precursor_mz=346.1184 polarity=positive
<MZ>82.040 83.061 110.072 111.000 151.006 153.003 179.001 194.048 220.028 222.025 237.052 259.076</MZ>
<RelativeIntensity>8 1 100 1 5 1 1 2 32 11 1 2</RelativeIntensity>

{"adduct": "[M+H]+", "candidate_formulas": "C15H16ClN7O (+1.8 ppm), C10H16ClF4N7 (+5.6 ppm), C13H23F3NO2PS (-8.1 ppm); 77 CHNOPSFCl formulas within 10 ppm", "formula": "C15H16ClN7O", "precursor_ion": "C15H17ClN7O+", "smiles": "Cc1nc(C(=O)NCCCc2nnc[nH]2)nn1-c1ccccc1Cl", "name": "1-(2-chlorophenyl)-5-methyl-N-[3-(4H-1,2,4-triazol-3-yl)propyl]-1H-1,2,4-triazole-3-carboxamide", "instrument": "Bruker timsTOF Pro 2", "collision_energy": "40 eV", "ccs": "187.2"}
